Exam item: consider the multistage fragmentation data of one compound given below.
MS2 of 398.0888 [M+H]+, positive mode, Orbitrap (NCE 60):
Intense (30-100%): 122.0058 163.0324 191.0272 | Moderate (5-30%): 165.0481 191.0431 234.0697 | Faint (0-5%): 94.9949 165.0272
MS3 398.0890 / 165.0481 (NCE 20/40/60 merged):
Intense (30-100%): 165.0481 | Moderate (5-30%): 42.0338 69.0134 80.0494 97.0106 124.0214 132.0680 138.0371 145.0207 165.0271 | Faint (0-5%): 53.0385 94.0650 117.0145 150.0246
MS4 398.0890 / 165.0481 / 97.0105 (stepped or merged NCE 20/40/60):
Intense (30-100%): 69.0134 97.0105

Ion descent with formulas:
C16H15F3N5O2S+, minus C8H6F3N3O2 gives C8H9N2S+
Question: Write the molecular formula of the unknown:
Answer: C16H14F3N5O2S
Question: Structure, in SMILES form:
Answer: Cn1nc(-c2cccs2)cc1C(=O)NCCn1nc(C(F)(F)F)ccc1=O
